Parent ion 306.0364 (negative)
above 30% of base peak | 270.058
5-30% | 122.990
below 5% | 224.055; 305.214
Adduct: [M-H]-
Formula: C15H14ClNO2S
Fragments: 270.058 C15H12NO2S-; 224.055 C14H10NS-; 122.990 C6H3OS-
Neutral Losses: ClH (hydrogen chloride) to 270.058
Smiles: O=C(Cc1ccc(Cl)s1)NC1c2ccccc2CC1O
Instrument: Bruker timsTOF Pro 2
Collision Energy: 20 eV
Ccs: 191.3
